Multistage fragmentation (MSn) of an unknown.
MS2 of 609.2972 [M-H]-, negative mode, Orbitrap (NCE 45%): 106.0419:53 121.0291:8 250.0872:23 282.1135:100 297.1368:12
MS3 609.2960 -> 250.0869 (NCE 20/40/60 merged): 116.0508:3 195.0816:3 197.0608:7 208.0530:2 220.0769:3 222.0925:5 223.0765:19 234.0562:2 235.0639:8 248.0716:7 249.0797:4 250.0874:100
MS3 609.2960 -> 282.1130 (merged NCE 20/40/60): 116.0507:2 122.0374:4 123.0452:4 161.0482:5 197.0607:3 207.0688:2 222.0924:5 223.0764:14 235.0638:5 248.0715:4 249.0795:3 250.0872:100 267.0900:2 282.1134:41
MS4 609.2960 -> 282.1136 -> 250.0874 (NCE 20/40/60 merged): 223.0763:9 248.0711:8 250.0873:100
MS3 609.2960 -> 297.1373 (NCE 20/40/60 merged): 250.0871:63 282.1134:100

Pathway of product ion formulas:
C37H41N2O6- -(C21H29NO4)-> C16H12NO2-
C37H41N2O6- -(C20H25NO3)-> C17H16NO3- -(CH4O)-> C16H12NO2-
C37H41N2O6- -(C19H22NO3)-> C18H19NO3-
Anyone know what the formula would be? C37H42N2O6. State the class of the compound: Organoheterocyclic compounds > Isoquinolines and derivatives > Benzylisoquinolines. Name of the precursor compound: Liensinine. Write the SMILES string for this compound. COc1cc2c(cc1OC)C(Cc1ccc(O)c(Oc3cc4c(cc3OC)CCN(C)C4Cc3ccc(O)cc3)c1)N(C)CC2. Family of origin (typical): Nelumbonaceae.
